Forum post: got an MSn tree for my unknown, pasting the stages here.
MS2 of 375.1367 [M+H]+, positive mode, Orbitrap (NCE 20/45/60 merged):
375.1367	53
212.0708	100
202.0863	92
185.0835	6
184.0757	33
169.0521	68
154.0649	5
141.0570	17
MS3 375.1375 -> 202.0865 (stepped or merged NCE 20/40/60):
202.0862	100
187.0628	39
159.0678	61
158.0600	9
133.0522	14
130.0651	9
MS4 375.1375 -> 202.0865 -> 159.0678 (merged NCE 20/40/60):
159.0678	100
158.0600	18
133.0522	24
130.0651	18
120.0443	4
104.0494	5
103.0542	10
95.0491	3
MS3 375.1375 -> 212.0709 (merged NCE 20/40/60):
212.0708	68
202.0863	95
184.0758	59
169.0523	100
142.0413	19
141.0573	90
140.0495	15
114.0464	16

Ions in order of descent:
C19H23N2O4S+ -(C6H13NO2S)-> C13H10NO2+
- Which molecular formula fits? C19H22N2O4S
- Elucidated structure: COc1ccc(-c2cncc(C(=O)NCC3CCS(=O)(=O)CC3)c2)cc1
